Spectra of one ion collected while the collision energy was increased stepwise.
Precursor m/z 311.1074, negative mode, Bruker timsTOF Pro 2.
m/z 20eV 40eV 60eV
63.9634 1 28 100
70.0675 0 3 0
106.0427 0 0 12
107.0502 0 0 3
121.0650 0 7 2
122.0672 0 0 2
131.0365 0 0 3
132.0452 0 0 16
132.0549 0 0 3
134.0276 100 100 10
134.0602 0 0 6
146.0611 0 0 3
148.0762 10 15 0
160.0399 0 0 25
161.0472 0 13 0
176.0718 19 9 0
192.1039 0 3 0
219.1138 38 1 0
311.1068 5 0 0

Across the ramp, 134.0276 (C4H8NO2S-) is the base peak at the low end and 63.9634 (O2S-) at the high end.
1. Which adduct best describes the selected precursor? [M-H]-
2. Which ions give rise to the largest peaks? 219.1138 C12H15N2O2-; 176.0718 C10H10NO2-; 161.0472 C9H7NO2-; 160.0399 C9H6NO2-; 148.0762 C9H10NO-; 134.0276 C4H8NO2S-; 132.0452 C8H6NO-; 106.0427 C7H6O-
3. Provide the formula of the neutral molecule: C14H20N2O4S
4. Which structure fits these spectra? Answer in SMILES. COc1cc(C)cc(CNC(=O)N2CCS(=O)(=O)CC2)c1
